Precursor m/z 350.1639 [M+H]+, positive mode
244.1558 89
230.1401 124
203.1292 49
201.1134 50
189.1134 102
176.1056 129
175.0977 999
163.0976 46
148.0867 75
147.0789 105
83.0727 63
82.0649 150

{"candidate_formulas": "C16H23N5O2S (-1.8 ppm), C10H22F3N5O5 (-1.9 ppm), C16H29ClNO3P (-2.1 ppm), C11H26F2N3O5P (-3.4 ppm), C15H28Cl2F3N (+4.4 ppm); 25 CHNOPSFCl formulas within 5 ppm", "formula": "C16H23N5O2S", "precursor_ion": "C16H24N5O2S+", "fragments": "230.1401 C12H16N5+, 176.1056 C9H12N4+, 175.0977 C9H11N4+, 147.0789 C8H9N3+, 82.0649 C5H8N+", "groups": "sulfonamide; pyrrolidine; pyrazole; pyrimidine", "smiles": "Cc1cc(N2CCC(N(C)S(=O)(=O)C3CC3)C2)n2nc(C)cc2n1", "instrument": "Orbitrap ID-X", "collision_energy": "NCE 60"}
